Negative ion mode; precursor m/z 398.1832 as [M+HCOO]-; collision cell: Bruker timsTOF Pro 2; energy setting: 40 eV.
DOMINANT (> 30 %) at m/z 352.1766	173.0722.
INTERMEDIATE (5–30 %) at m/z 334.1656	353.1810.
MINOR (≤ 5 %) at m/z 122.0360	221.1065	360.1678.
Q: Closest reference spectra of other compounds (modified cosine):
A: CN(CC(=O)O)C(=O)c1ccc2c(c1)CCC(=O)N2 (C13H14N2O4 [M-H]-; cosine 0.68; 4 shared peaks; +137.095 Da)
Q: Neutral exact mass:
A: 353.1852
Q: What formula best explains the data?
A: C19H23N5O2
Q: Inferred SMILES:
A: Cn1cnnc1C1CC(O)C(CNC(=O)c2cn(C)c3ccccc23)C1
